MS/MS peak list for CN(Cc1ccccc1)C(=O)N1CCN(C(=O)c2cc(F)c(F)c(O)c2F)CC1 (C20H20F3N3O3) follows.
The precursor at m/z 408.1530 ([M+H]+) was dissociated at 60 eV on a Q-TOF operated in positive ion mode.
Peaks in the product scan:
91.055: 100 / 175.001: 15 / 119.010: 6 / 147.006: 4
CCS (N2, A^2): 187.1
